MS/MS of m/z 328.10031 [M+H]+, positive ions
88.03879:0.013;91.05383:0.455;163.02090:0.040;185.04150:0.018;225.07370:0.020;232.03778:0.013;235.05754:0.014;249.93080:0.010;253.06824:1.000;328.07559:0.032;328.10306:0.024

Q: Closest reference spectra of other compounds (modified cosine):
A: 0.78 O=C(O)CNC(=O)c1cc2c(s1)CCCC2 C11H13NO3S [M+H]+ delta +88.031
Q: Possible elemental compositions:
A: C18H17NO3S (+0.4 ppm), C6H17F4N7S2 (+2.2 ppm), C10H21N3O5S2 (+2.4 ppm), C11H20ClFN3O3P (+4.7 ppm); 32 CHNOPSFCl formulas within 5 ppm
Q: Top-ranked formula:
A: C18H17NO3S
Q: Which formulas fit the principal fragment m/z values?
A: 163.02090 C9H7OS+; 91.05383 C7H7+
Q: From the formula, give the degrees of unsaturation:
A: 11
Q: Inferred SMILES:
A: O=C(COCc1ccccc1)NCc1cc(-c2ccoc2)cs1
Q: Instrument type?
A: Orbitrap ID-X
Q: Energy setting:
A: NCE 15
